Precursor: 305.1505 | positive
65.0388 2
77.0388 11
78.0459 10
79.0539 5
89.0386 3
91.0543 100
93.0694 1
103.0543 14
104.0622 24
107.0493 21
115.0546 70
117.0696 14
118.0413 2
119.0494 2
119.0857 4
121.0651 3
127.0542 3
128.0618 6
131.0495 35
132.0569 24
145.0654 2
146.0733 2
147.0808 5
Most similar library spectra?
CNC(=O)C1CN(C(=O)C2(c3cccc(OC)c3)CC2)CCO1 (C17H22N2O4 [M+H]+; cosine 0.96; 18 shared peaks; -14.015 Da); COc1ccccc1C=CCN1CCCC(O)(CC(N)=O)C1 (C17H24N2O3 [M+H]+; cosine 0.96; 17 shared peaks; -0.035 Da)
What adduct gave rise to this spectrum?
[M+H]+
Best-fit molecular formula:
C16H20N2O4
Fragment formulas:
132.0569 C9H8O+, 131.0495 C9H7O+, 117.0696 C9H9+, 115.0546 C9H7+, 107.0493 C7H7O+, 104.0622 C8H8+, 103.0543 C8H7+, 91.0543 C7H7+
Ring/double-bond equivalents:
8
Which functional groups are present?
amide, alcohol, methoxy, benzene ring, pyrrolidine
Suggested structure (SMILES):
COc1cccc(C2(C(=O)N3CCC(O)(C(N)=O)C3)CC2)c1
Instrument:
Bruker timsTOF Pro 2
Collision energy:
60 eV
CCS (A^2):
170.4
